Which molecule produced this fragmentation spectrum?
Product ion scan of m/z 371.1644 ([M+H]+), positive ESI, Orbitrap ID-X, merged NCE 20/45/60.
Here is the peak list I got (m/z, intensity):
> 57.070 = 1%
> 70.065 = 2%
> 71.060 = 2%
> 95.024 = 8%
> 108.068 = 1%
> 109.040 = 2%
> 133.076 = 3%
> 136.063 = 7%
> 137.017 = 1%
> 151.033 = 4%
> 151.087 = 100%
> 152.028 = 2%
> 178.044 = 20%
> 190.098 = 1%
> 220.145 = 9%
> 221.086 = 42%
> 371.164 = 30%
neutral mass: 370.1576
precursor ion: C18H23N6OS+
fragments: 221.086 C10H13N4S+; 178.044 C8H8N3S+; 151.087 C8H11N2O+
formula: C18H22N6OS
rdbe: 11
groups: amide; aniline nitrogen; piperazine; thiophene; pyrazole; pyrimidine
smiles: CC(C)(C)c1[nH]ncc1C(=O)N1CCN(c2ncnc3sccc23)CC1
